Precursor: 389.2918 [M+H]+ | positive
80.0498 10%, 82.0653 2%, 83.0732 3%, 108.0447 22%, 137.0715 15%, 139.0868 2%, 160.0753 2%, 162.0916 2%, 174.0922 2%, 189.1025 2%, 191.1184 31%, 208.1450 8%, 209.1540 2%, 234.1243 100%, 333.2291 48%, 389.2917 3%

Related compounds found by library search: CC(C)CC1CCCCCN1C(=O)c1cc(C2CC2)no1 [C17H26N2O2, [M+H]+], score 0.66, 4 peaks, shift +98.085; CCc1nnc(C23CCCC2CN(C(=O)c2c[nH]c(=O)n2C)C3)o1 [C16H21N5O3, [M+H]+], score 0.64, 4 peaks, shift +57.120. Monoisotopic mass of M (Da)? 388.2838. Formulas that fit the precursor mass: C22H36N4O2 (+1.8 ppm), C20H35F3N4 (+8.1 ppm), C19H37F5N2 (-8.2 ppm); 18 CHNOPSFCl formulas within 10 ppm. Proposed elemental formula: C22H36N4O2. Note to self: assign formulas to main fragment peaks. 333.2291 C18H29N4O2+; 234.1243 C12H16N3O2+; 208.1450 C11H18N3O+; 191.1184 C11H15N2O+; 137.0715 C7H9N2O+; 108.0447 C6H6NO+; 80.0498 C5H6N+. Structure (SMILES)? CC(C)(C)Oc1cccc(CN2CCC(NC(=O)NC3CCCCC3)CC2)n1. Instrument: Bruker timsTOF Pro 2. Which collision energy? stepped 20/40/60 eV. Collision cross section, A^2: 202.3.
